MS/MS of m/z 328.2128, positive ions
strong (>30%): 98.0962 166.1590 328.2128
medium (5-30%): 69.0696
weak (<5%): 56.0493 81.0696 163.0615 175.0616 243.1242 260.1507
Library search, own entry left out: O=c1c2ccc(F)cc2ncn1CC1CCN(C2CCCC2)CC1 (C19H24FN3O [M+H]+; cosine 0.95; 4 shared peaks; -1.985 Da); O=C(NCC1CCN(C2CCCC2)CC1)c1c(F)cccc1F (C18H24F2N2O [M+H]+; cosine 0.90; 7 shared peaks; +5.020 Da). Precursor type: [M+H]+. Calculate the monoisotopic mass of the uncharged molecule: 327.2059. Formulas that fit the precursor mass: C18H33NS2 (+0.2 ppm), C18H25N5O (-1.2 ppm), C13H25F4N5 (+2.8 ppm), C17H29NO5 (+2.9 ppm); 9 CHNOPSFCl formulas within 5 ppm. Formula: C18H25N5O. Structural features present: tertiary amine, piperidine, pyrazole. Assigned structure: O=c1ccc(-n2cccn2)nn1CC1CCN(C2CCCC2)CC1. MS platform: Orbitrap ID-X. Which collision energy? merged NCE 20/45/60.
